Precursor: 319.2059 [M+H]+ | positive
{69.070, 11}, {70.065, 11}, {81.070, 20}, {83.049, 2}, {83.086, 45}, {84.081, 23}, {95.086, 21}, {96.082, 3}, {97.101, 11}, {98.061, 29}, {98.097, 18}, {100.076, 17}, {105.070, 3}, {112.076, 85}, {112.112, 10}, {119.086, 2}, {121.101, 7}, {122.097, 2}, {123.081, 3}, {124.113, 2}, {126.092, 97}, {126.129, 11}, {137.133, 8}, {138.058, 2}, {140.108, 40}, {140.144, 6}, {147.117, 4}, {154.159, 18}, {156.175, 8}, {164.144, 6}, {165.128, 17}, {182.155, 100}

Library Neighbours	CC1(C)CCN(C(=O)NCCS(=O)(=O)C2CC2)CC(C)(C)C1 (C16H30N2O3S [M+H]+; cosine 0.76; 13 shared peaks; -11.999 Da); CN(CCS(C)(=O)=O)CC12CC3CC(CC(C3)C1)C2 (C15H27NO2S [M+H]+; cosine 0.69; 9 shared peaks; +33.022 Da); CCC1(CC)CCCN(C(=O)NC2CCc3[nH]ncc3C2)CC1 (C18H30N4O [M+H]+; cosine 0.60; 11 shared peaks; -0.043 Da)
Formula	C15H30N2O3S
Fragments	182.155 C11H20NO+; 140.108 C8H14NO+; 126.092 C7H12NO+; 112.076 C6H10NO+; 98.061 C5H8NO+; 95.086 C7H11+; 84.081 C5H10N+; 83.086 C6H11+
Smiles	CC(C)CCC1CCCCN1C(=O)NC(C)CS(C)(=O)=O
Instrument	Bruker timsTOF Pro 2
Collision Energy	40 eV
Ccs	176.1
